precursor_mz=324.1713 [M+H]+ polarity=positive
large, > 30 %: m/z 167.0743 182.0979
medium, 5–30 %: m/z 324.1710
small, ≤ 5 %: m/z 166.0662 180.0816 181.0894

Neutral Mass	323.1634
Candidate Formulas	C19H21N3O2 (+2.0 ppm), C14H22ClN7 (+4.6 ppm), C14H21F4N3O (+6.0 ppm); 28 CHNOPSFCl formulas within 10 ppm
Formula	C19H21N3O2
Precursor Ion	C19H22N3O2+
Fragments	182.0979 C13H12N+, 181.0894 C13H11N+, 167.0743 C12H9N+
Smiles	Cc1ccc(C(NC(=O)C2CCCC(=O)N2)c2ccccn2)cc1
Instrument	Bruker timsTOF Pro 2
Collision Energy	20/40/60 eV combined
